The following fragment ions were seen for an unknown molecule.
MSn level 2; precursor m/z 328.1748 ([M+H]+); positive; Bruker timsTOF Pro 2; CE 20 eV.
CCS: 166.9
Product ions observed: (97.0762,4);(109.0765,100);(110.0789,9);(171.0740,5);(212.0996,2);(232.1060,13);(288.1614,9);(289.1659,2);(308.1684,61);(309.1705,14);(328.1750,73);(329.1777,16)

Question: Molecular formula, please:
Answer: C15H20F3N5
Question: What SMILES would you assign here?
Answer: Cc1nn(C)cc1CNCC1CCc2nc(C(F)(F)F)cn2C1
